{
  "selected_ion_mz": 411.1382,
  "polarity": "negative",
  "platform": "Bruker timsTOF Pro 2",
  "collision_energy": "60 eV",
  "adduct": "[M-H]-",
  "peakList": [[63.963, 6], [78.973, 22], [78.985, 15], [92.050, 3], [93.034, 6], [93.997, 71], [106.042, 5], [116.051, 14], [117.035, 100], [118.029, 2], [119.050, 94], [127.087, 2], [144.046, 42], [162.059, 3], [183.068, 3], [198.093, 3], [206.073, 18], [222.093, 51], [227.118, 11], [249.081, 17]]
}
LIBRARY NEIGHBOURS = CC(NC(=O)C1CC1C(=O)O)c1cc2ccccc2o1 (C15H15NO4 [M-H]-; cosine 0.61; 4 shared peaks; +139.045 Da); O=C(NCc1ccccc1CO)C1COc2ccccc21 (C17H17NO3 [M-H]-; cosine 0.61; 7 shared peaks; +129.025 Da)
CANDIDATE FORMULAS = C22H24N2O4S (-0.5 ppm), C15H26F6N2S2 (+3.2 ppm), C15H26F5O5P (+4.1 ppm), C18H20N8O2S (+6.0 ppm), C13H20F4N8OS (+9.2 ppm); 176 CHNOPSFCl formulas within 10 ppm
FORMULA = C22H24N2O4S
PRECURSOR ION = C22H23N2O4S-
SMILES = C1CC(C(=O)NC(c2ccccc2)c2cc3ccccc3o2)CCN1S(C)(=O)=O
